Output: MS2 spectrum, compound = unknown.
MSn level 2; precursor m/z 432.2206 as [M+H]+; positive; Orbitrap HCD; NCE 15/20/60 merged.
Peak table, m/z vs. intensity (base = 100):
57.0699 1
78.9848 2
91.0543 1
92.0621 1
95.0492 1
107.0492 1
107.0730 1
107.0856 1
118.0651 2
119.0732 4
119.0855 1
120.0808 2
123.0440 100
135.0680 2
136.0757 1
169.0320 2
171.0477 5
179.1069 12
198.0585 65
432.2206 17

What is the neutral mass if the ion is [M+H]+? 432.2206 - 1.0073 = 431.2133 Da.
Mass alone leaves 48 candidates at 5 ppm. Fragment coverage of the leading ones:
C24H33NO4S +0.7 ppm, 100%
C17H33N7O2S2 -0.9 ppm, 100%
C21H34FNO5S -2.0 ppm, 100%
C19H34ClN5O2S +2.7 ppm, 100%
C18H34N5O3PS +3.1 ppm, 100%
Although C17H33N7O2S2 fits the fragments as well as C24H33NO4S does, the formula is C24H33NO4S (+0.7 ppm, RDBE 9).
Candidate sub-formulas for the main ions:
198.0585 C9H12NO2S+, loss of C15H22O2
179.1069 C11H15O2+, loss of C13H19NO2S
171.0477 C8H11O2S+, loss of C16H23NO2
123.0440 C7H7O2+, loss of C17H27NO2S
119.0732 C8H9N+, loss of C16H25O4S
Candidate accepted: CC(C)(C)Oc1cc(CCC(C)(C)N2Cc3ccc(S(C)(=O)=O)cc3C2)ccc1O, C24H33NO4S.
